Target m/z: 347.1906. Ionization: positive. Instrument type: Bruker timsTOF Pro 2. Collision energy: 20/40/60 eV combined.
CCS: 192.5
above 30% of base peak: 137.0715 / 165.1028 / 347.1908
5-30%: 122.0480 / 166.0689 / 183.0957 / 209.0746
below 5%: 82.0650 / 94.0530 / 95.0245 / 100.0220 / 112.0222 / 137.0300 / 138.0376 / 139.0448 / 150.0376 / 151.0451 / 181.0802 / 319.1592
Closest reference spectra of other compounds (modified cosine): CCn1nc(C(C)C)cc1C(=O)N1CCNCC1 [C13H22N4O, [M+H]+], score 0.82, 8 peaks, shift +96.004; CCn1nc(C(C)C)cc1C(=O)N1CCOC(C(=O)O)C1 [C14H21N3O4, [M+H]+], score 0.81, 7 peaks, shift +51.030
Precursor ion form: [M+H]+
Neutral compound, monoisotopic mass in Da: 346.1827
Possible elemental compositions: C13H29F2N2O4P (+0.1 ppm), C18H26N4OS (+1.7 ppm), C23H23FN2 (-3.5 ppm), C15H24F2N4O3 (+4.8 ppm); 39 CHNOPSFCl formulas within 10 ppm
Write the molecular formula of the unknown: C18H26N4OS
Fragmentation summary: 319.1592 C16H23N4OS+, 209.0746 C10H13N2OS+, 183.0957 C9H15N2S+, 166.0689 C9H12NS+, 165.1028 C9H13N2O+, 137.0715 C7H9N2O+, 122.0480 C6H6N2O+, 94.0530 C5H6N2+
What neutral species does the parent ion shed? C2H4 (ethylene) to 319.1592
Canonical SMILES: C(C)(C)c1cc(C(=O)N2CCC(c3ncc(C)s3)CC2)n(CC)n1
